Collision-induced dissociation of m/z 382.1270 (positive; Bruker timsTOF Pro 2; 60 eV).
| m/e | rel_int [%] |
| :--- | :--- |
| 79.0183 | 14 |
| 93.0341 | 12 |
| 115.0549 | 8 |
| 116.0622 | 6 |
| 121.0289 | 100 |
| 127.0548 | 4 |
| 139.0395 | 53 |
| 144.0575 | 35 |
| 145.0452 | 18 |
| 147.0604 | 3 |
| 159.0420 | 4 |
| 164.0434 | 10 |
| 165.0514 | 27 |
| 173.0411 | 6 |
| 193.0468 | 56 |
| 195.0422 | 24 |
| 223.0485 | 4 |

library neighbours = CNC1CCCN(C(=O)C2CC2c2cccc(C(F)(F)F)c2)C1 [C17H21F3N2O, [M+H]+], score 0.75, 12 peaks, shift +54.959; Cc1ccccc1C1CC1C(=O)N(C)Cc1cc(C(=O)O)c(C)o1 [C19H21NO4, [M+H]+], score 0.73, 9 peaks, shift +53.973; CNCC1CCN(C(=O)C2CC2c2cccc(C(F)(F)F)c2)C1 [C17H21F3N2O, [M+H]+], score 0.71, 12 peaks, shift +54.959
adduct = [M+H]+
formula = C19H18F3NO4
name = 2-methyl-5-[(N-methyl-1-{2-[2-(trifluoromethyl)phenyl]cyclopropyl}formamido)methyl]furan-3-carboxylic acid
smiles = c1c(CN(C)C(=O)C2CC2c2ccccc2C(F)(F)F)oc(C)c1C(=O)O
